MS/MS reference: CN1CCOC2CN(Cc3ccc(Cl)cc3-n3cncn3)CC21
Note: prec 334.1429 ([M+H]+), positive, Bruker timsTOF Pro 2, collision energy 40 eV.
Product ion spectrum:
STRONG [above 30% of base peak]: [157.0640,192.0327]
MEDIUM [5-30%]: [85.0762,112.0757,142.1102,143.1174,165.0215]
